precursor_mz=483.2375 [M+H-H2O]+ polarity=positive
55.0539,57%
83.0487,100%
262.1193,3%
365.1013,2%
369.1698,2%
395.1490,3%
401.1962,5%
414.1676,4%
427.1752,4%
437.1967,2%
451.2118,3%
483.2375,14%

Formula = C28H36O8
Fragments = 451.2118 C27H31O6+; 427.1752 C24H27O7+; 414.1676 C23H26O7+; 401.1962 C23H29O6+; 395.1490 C23H23O6+; 83.0487 C5H7O+; 55.0539 C4H7+
Neutral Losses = CH4O (methanol) to 451.2118
Class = Phenylpropanoids and polyketides > Tannins
Np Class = Shikimates and Phenylpropanoids; Lignans; Dibenzocyclooctadienes lignans
Smiles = CC=C(C)C(=O)Oc1c(OC)c(OC)cc2c1-c1c(cc(OC)c(OC)c1OC)CC(C)(O)C(C)C2
Main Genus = Schisandra
Instrument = Orbitrap ID-X
Collision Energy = merged NCE 20/30/60
